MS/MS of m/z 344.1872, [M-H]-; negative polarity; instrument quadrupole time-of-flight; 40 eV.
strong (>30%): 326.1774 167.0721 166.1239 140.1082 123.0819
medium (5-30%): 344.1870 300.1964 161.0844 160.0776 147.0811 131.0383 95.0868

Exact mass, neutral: 345.1940. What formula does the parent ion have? C20H26NO4-. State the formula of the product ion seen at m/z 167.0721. C9H11O3-. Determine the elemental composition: C20H27NO4. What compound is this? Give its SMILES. COc1ccc2c(c1)N(C(=O)CC1(C(=O)O)CCCCC1)CCCC2.
